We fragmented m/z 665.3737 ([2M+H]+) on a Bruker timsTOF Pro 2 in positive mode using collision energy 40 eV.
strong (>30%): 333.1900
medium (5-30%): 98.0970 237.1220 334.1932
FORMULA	C15H23F3N4O
PRECURSOR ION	C30H47F6N8O2+
FRAGMENTS	333.1900 C15H24F3N4O+, 98.0970 C6H12N+
SMILES	n1[nH]c(C)c(C2CCCCCN2C(=O)NCCC(F)(F)F)c1C
